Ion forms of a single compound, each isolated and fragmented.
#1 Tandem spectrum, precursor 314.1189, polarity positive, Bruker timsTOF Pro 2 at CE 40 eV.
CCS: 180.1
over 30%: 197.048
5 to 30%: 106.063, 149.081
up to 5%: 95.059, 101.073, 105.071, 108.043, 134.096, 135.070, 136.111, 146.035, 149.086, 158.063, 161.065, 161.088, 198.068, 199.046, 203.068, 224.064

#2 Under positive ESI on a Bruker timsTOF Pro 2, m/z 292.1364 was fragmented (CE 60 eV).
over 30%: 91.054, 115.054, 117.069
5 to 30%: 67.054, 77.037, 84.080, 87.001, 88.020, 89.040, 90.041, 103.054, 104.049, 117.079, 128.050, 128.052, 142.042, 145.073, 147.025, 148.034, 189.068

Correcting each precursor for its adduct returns 291.1297 from 314.1189 as [M+Na]+; 291.1291 from 292.1364 as [M+H]+.
Formula: C16H21NO2S
Fragments: from the [M+H]+ precursor, 117.069 C9H9+; 115.054 C9H7+; 103.054 C8H7+; 91.054 C7H7+; 67.054 C5H7+
Smiles: O=C(CS(=O)CC=Cc1ccccc1)NC1CCCC1
Name: N-cyclopentyl-2-(3-phenylprop-2-ene-1-sulfinyl)acetamide
